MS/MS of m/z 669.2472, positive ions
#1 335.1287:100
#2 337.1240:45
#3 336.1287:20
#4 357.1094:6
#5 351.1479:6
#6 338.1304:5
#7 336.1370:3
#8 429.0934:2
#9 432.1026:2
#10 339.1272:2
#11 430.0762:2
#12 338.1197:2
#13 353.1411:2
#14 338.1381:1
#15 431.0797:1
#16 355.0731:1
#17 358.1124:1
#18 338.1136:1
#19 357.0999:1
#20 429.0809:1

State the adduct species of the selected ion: [2M+H]+
Formula: C16H19ClN4O2
What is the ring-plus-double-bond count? 9
Instrument: Bruker timsTOF Pro 2
Which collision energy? 20 eV
Collision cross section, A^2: 236.7
